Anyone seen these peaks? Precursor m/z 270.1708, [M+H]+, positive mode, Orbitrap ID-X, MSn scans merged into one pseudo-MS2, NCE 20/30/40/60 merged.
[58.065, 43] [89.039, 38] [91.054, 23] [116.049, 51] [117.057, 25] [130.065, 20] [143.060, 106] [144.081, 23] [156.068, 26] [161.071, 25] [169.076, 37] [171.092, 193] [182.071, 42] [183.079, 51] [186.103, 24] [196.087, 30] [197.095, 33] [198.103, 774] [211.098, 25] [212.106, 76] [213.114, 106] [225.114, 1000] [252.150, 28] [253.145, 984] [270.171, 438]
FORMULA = C15H19N5
FRAGMENTS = 253.145 C15H17N4+, 225.114 C13H13N4+, 213.114 C12H13N4+, 212.106 C12H12N4+, 198.103 C12H12N3+, 183.079 C11H9N3+, 182.071 C11H8N3+, 58.065 C3H8N+
RDBE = 9
SMILES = Cc1ccc2nc(NCCCN)c3ncc(C)n3c2c1
